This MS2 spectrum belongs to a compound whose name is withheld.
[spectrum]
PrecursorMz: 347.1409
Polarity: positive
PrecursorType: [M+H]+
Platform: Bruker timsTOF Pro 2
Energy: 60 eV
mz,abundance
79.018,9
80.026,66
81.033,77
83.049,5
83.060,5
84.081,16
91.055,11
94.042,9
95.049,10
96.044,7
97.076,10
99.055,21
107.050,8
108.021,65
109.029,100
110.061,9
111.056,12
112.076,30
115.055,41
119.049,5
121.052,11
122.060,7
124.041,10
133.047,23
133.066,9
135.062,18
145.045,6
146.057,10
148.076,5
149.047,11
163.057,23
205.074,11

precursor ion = C18H20FN2O4+
formula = C18H19FN2O4
rdbe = 10
groups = amide; lactam; benzene ring; furan; aryl fluoride
smiles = CN1CC(NC(=O)c2ccc(COc3ccc(F)cc3)o2)CCC1=O
